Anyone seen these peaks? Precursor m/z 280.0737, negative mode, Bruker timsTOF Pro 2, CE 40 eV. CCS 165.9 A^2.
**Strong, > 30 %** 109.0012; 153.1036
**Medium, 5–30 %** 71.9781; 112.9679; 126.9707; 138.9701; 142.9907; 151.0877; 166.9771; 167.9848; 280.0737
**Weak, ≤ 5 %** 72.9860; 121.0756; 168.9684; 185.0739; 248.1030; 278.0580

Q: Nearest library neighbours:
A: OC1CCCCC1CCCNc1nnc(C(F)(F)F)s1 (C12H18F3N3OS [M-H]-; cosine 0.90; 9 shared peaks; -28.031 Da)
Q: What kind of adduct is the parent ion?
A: [M-H]-
Q: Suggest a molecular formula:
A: C10H14F3N3OS
Q: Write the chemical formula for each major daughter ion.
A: 167.9848 C3HF3N3S-
Q: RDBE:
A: 4
Q: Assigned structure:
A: CC1(CO)CCCC1Nc1nnc(C(F)(F)F)s1
